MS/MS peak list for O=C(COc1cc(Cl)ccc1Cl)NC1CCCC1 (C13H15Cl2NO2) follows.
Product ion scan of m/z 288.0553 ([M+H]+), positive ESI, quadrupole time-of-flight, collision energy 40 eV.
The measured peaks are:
69.0701 54
75.0228 21
108.9845 30
111.0000 748
138.9956 50
139.0063 47
144.9612 300
146.9770 465
174.9720 999
